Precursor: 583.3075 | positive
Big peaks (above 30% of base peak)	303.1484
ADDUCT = [2M+Na]+
NEUTRAL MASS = 280.1587
FORMULA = C15H21FN2O2
FRAGMENTS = 303.1484 C15H21FN2NaO2+
INSTRUMENT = Bruker timsTOF Pro 2
COLLISION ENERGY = 20 eV
CCS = 252.3
